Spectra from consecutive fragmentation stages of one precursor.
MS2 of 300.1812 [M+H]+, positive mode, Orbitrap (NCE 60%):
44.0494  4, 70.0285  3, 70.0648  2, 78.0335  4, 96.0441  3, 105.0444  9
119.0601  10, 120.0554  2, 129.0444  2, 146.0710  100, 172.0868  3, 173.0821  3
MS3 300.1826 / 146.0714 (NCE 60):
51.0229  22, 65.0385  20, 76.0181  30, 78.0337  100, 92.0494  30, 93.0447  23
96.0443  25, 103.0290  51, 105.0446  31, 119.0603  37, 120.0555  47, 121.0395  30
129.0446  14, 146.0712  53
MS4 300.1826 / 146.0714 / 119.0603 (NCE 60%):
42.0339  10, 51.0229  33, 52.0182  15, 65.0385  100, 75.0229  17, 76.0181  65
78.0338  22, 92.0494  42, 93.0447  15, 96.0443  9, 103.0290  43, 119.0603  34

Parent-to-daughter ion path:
C16H22N5O+, minus C8H14N2O gives C8H8N3+, minus CHN gives C7H7N2+
Q: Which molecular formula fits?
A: C16H21N5O
Q: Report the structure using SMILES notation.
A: N#Cc1cccnc1N1CCN(C(=O)NCC2CCC2)CC1
